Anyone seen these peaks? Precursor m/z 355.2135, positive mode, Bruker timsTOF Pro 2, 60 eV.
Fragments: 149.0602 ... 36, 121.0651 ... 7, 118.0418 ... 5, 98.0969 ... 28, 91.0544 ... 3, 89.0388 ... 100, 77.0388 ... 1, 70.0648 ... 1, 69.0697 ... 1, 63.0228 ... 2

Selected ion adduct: [M+H]+. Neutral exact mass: 354.2056. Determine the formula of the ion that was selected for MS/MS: C20H27N4O2+. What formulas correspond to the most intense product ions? 149.0602 C9H9O2+; 98.0969 C6H12N+; 89.0388 C7H5+. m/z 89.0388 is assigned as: C7H5+. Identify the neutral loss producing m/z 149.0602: C11H18N4. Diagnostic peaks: 91.0544 = benzyl/tropylium. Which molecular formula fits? C20H26N4O2. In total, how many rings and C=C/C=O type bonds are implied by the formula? 10. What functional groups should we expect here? amide, methoxy, secondary amine, benzene ring, pyrimidine. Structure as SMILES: COCc1ccc(C(=O)N(Cc2cncnc2)C2CCCNCC2)cc1.
